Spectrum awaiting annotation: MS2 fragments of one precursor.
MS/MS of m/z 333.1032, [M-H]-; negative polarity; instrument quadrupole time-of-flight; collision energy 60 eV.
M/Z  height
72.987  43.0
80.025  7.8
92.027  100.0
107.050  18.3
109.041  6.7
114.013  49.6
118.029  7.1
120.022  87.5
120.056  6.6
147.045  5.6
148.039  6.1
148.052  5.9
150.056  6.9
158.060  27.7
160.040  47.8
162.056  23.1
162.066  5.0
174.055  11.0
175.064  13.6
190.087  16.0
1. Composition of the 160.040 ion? C9H6NO2-
2. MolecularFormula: C15H18N4O3S
3. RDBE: 9
4. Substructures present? amide, methoxy, benzene ring
5. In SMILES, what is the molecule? COc1ccc(C(=O)NCCCC(=O)Nc2nnc(C)s2)cc1
6. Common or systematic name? 4-[(4-methoxyphenyl)formamido]-N-(5-methyl-1,3,4-thiadiazol-2-yl)butanamide
